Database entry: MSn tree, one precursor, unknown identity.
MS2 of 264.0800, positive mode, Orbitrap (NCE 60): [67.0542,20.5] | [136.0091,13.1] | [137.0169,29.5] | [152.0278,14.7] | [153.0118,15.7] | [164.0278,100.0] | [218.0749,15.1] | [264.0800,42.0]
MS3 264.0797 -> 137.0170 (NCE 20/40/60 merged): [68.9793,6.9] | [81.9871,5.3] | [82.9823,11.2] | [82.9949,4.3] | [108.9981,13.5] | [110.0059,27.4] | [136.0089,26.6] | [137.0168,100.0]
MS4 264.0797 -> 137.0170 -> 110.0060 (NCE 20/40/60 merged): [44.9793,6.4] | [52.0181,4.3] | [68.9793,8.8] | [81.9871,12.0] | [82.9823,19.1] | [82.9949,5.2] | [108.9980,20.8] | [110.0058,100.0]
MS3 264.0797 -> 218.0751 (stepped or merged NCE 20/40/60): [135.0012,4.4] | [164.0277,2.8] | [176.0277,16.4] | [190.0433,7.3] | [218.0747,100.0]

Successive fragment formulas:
C12H14N3O2S+ -(C6H9NO2)-> C6H5N2S+ -(CHN)-> C5H4NS+
C12H14N3O2S+ -(CH2O2)-> C11H12N3S+
1. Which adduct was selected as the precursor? [M+H]+
2. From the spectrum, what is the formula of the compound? C12H13N3O2S
3. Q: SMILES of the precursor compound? O=C(O)C1CCCN(c2ncnc3sccc23)C1
